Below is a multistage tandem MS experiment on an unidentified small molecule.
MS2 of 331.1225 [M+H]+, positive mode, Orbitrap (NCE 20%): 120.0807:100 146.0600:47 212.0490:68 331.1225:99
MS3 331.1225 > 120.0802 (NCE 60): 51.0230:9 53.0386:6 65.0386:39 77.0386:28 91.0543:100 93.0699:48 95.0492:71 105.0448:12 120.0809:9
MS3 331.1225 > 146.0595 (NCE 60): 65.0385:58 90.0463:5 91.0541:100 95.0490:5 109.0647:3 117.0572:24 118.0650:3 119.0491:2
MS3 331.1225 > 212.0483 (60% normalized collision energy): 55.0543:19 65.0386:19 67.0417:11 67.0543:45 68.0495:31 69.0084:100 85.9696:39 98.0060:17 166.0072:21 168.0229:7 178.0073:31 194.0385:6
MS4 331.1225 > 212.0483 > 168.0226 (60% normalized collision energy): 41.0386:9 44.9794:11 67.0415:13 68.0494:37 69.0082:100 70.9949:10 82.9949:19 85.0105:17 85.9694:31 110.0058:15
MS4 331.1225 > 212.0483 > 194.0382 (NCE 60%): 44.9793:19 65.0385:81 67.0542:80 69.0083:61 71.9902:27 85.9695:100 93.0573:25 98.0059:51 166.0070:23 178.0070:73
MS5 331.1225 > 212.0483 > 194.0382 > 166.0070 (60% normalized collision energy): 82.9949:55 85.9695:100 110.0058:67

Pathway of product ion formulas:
C16H19N4O2S+ -(C8H9N3O2S)-> C8H10N+
C16H19N4O2S+ -(C7H11N3OS)-> C9H8NO+
C16H19N4O2S+ -(C8H9N)-> C8H10N3O2S+ -(C2H4O)-> C6H6N3OS+
C16H19N4O2S+ -(C8H9N)-> C8H10N3O2S+ -(H2O)-> C8H8N3OS+ -(C2H4)-> C6H4N3OS+
formula: C16H18N4O2S
smiles: O=C(Nc1nnc(C2CCOCC2)s1)N1Cc2ccccc2C1
